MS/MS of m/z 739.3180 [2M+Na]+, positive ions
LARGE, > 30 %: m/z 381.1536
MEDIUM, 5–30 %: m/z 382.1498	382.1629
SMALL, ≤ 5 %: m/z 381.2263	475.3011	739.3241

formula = C18H22N4O4
fragments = 381.1536 C18H22N4NaO4+
instrument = Bruker timsTOF Pro 2
collision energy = 20 eV
ccs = 268.9
